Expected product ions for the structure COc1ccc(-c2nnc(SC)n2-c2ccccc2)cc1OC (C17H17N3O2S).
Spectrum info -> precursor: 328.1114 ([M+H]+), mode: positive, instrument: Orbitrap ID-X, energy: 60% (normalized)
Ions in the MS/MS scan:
> 30 %	312.0800 [C16H14N3O2S+]
5–30 %	118.0520	150.0367	218.0919	224.0702	240.1014	254.0741 [C14H12N3S+]	284.0852 [C15H14N3OS+]
